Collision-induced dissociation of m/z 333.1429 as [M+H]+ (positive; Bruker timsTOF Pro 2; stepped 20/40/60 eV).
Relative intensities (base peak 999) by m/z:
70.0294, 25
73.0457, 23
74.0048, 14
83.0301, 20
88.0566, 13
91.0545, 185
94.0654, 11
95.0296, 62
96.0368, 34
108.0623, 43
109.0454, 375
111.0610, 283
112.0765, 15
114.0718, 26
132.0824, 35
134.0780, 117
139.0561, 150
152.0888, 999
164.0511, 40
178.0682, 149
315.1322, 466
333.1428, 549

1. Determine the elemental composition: C15H19F3N2O3
2. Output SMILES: CC1(C(F)F)CN(C(=O)NCc2ccc(CO)c(F)c2)CCO1
